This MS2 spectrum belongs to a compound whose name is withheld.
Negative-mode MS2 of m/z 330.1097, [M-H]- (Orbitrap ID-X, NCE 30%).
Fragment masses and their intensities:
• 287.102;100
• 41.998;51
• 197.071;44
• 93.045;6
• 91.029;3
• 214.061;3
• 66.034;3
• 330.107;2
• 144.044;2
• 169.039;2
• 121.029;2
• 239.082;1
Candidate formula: C16H17N3O5
Likely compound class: Pyrimidine 2-deoxyribonucleosides
Assigned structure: O=C(Nc1ccn(C2CC(O)C(CO)O2)c(=O)n1)c1ccccc1
Name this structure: N4-Benzoyl-2'-deoxycytidine
